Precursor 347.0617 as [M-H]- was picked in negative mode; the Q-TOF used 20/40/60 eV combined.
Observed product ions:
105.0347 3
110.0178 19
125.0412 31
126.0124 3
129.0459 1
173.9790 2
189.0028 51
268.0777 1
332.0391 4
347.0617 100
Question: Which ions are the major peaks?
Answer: 332.0391 C14H9FN4O3S-, 189.0028 C7H6FO3S-, 125.0412 C7H6FO-
Question: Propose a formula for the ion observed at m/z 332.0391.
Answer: C14H9FN4O3S-
Question: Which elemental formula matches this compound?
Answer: C15H13FN4O3S
Question: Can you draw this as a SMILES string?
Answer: c1(-c2cc(NS(=O)(=O)c3ccc(OC)c(F)c3)[nH]n2)ccncc1
